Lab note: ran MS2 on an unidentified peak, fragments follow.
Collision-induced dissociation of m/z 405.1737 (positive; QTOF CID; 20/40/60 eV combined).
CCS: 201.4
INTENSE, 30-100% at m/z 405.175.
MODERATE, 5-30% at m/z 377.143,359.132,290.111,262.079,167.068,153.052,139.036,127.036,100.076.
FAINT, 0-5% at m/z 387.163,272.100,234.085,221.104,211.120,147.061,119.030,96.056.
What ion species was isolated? [M+H]+. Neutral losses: C2H4 (ethylene) to 377.143. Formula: C20H22F2N4O3. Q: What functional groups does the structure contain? amide; benzene ring; morpholine; pyrazole; aryl fluoride. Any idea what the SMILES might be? O=C(Cn1ccc(NC(=O)C2(c3ccc(F)cc3F)CCC2)n1)N1CCOCC1. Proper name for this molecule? 1-(2,4-difluorophenyl)-N-{1-[2-(morpholin-4-yl)-2-oxoethyl]-1H-pyrazol-3-yl}cyclobutane-1-carboxamide.
